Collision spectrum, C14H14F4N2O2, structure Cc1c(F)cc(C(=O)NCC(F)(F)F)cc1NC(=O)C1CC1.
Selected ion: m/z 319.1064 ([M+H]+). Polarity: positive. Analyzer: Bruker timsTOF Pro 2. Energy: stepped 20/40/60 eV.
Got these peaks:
pk 122.0409 0.04; pk 124.0553 0.02; pk 147.0610 0.02; pk 152.0510 0.06; pk 164.0871 0.04; pk 174.0724 0.05; pk 178.0308 0.14; pk 192.0821 0.02; pk 202.0674 0.02; pk 220.0780 1.00
